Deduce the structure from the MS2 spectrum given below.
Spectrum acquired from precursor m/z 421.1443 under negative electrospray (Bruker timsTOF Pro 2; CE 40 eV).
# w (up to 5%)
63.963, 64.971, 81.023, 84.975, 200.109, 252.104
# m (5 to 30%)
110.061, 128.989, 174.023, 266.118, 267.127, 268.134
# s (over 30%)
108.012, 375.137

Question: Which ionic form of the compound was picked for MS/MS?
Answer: [M+HCOO]-
Question: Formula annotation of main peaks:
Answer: 375.137 C19H23N2O4S-, 268.134 C17H18NO2-, 266.118 C17H16NO2-, 174.023 C6H8NO3S-, 128.989 C4H3NO2S-, 110.061 C6H8NO-, 108.012 C2H6NO2S-, 64.971 HO2S-
Question: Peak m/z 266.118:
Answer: C17H16NO2-
Question: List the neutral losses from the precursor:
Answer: CH2O2 (formic acid from the adduct) to 375.137
Question: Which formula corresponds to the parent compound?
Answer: C19H24N2O4S
Question: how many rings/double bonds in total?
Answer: 9
Question: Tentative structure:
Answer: CC(NC(=O)c1coc(S(=O)(=O)N(C)C)c1)c1ccc2c(c1)CCCC2
Question: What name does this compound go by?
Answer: 5-(dimethylsulfamoyl)-N-[1-(5,6,7,8-tetrahydronaphthalen-2-yl)ethyl]furan-3-carboxamide
